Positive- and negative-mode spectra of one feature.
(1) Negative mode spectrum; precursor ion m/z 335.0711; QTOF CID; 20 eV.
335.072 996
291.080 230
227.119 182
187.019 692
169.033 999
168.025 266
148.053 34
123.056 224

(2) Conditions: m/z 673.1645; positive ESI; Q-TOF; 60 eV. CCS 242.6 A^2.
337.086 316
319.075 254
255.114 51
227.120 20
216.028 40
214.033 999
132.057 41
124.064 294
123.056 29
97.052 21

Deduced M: 336.0784 from 335.0711 as [M-H]-, 336.0786 from 673.1645 as [2M+H]+.
{"formula": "C15H16N2O5S", "fragments": "from the [M-H]- precursor, 291.080 C14H15N2O3S-, 187.019 C6H7N2O3S-, 169.033 C8H9O2S-, 168.025 C8H8O2S-, 123.056 C6H7N2O-", "smiles": "O=C(O)c1cc(S(=O)(=O)Nc2ccc(=O)n(C)c2)c(C)cc1C"}
